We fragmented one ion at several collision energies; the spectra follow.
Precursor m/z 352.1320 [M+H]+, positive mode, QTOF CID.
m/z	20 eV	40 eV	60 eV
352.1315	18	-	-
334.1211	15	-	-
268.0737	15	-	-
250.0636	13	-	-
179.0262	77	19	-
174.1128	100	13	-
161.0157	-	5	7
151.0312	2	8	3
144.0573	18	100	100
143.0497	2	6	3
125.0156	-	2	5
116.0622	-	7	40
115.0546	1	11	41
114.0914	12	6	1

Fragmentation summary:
334.1211 C18H21ClNO3+, 268.0737 C13H15ClNO3+, 250.0636 C13H13ClNO2+, 179.0262 C10H8ClO+, 174.1128 C8H16NO3+, 116.0622 C9H8+, 115.0546 C9H7+, 114.0914 C6H12NO+
What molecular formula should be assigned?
C18H22ClNO4
Putative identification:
3-{1-[2-(3-chlorophenyl)cyclopropyl]-N-(oxan-4-yl)formamido}propanoic acid
Best-matching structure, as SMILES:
O=C(O)CCN(C(=O)C1CC1c1cccc(Cl)c1)C1CCOCC1
